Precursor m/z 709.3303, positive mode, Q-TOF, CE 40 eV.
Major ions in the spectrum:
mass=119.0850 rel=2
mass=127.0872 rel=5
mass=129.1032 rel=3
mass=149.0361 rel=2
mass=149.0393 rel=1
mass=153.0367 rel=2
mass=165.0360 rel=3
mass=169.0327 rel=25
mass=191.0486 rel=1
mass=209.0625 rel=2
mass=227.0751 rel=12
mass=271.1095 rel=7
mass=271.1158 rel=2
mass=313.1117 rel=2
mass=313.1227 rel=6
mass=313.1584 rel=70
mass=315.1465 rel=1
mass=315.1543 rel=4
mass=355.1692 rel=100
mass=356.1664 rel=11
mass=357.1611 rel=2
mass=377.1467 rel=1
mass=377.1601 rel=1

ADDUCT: [2M+H]+
PRECURSOR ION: C34H53N4O8S2+
FRAGMENTS: 271.1095 C12H19N2O3S+, 169.0327 C8H9O2S+, 127.0872 C6H11N2O+
FORMULA: C17H26N2O4S
RDBE: 6
NAME: 1-[4-(4,5-dimethyl-2-propoxybenzenesulfonyl)piperazin-1-yl]ethan-1-one
SMILES: CCCOc1cc(C)c(C)cc1S(=O)(=O)N1CCN(C(C)=O)CC1
